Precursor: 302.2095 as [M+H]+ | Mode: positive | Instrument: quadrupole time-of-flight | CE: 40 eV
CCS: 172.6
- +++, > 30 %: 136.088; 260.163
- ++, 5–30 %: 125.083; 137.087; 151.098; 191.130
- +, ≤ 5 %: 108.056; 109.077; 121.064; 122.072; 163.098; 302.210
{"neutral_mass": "301.2015", "precursor_ion": "C15H24N7+", "fragments": "260.163 C12H18N7+, 191.130 C10H15N4+, 151.098 C7H11N4+, 136.088 C7H10N3+, 125.083 C5H9N4+", "neutral_losses": "C3H6 (propene) to 260.163", "formula": "C15H23N7", "rdbe": "8", "groups": "aniline nitrogen, piperidine, pyrimidine", "smiles": "CNc1cc(N2CCCC(c3nncn3C(C)C)C2)ncn1", "name": "N-methyl-6-{3-[4-(propan-2-yl)-4H-1,2,4-triazol-3-yl]piperidin-1-yl}pyrimidin-4-amine"}
